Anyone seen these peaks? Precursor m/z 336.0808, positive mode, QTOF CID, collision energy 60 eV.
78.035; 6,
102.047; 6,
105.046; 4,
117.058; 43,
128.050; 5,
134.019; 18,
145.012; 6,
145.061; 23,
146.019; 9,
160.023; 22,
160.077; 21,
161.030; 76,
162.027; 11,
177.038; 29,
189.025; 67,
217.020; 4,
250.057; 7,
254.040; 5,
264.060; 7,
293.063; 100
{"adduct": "[M+H]+", "formula": "C18H13N3O2S", "fragments": "78.035 C5H4N+", "smiles": "s1c(-c2ccc(OC)cc2)cc2[nH]c(-c3ccccn3)nc(=O)c12"}
